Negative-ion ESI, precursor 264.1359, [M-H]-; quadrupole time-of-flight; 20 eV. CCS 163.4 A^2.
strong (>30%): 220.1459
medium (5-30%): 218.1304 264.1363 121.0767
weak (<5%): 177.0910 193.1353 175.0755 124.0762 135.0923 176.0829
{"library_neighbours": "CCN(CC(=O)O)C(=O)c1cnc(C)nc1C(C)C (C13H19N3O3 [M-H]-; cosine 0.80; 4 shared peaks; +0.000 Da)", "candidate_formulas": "C13H19N3O3 (+2.0 ppm), C12H24ClNO3 (-4.9 ppm), C7H20N7O2P (+5.9 ppm); 10 CHNOPSFCl formulas within 10 ppm", "formula": "C13H19N3O3", "smiles": "CCCN(CC(=O)O)C(=O)c1cncnc1C(C)C"}
